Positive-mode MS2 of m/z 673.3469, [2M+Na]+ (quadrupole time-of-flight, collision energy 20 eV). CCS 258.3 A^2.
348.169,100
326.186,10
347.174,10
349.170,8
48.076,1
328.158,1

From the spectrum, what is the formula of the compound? C19H23N3O2
